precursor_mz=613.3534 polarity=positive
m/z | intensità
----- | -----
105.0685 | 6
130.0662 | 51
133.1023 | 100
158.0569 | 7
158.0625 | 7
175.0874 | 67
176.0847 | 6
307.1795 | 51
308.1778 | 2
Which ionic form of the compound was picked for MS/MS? [2M+H]+
Molecular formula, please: C20H22N2O
Assigned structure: CCC(NC(=O)Cc1c[nH]c2ccccc12)c1ccc(C)cc1
Library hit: 2-(1H-indol-3-yl)-N-[1-(4-methylphenyl)propyl]acetamide
Which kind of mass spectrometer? Bruker timsTOF Pro 2
Energy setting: 40 eV
Collision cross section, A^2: 244.4
